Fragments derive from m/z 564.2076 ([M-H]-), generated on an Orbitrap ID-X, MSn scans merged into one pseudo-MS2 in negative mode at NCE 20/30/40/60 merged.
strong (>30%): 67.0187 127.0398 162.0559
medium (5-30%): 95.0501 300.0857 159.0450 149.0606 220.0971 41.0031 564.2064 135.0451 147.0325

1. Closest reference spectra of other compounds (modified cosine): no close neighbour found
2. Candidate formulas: C27H35NO12 (-1.9 ppm), C21H39ClF3N5O3S2 (+2.4 ppm), C23H37ClF5N3O3S (-2.8 ppm), C25H35ClF3N3O6 (-3.1 ppm); 235 CHNOPSFCl formulas within 5 ppm
3. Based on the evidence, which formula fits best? C27H35NO12
4. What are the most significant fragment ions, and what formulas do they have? 162.0559 C9H8NO2-; 159.0450 C10H7O2-; 127.0398 C6H7O3-; 95.0501 C6H7O-; 67.0187 C4H3O-
5. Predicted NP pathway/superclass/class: Alkaloids / Tyrosine alkaloids / Terpenoid tetrahydroisoquinoline alkaloids
6. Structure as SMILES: C=CC1C(OC2OC(CO)C(O)C(O)C2O)OC=C(C(=O)OC)C1CC1c2cc(O)c(O)cc2CCN1C(C)=O
7. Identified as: Ipecoside
8. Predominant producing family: Rubiaceae
